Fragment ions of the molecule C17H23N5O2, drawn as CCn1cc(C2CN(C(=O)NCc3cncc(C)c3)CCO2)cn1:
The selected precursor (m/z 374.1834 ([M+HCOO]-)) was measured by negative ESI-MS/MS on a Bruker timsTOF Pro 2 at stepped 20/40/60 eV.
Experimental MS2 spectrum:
328.1784 (100, C17H22N5O2-), 180.1138 (19, C9H14N3O-), 123.0554 (10, C6H7N2O-), 150.1023 (9, C8H12N3-), 122.0727 (5, C6H8N3-), 96.0461 (5, C5H6NO-), 147.0567 (5, C8H7N2O-), 290.1250 (5), 95.0247 (2, C4H3N2O-)
Collision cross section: 191.1
